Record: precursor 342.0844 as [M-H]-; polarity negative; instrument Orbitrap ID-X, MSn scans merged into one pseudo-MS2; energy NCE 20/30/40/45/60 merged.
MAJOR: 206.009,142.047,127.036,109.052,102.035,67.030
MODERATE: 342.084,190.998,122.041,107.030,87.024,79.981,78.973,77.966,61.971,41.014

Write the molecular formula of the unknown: C13H15F2N5O2S. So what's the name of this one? 1-[3-(difluoromethyl)benzenesulfonyl]-4-(1H-1,2,4-triazol-3-yl)piperazine. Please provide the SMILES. O=S(=O)(c1cccc(C(F)F)c1)N1CCN(c2ncn[nH]2)CC1.
